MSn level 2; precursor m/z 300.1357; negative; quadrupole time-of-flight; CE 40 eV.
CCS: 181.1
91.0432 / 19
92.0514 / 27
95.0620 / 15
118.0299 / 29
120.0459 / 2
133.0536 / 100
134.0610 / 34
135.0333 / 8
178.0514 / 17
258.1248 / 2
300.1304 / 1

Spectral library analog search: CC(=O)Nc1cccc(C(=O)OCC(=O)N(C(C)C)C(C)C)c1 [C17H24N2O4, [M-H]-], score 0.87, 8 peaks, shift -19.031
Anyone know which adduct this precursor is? [M-H]-
Identify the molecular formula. C16H19N3O3
Sum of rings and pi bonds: 9
2D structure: CC(=O)Nc1ccc(C(=O)OCCn2nc(C)cc2C)cc1
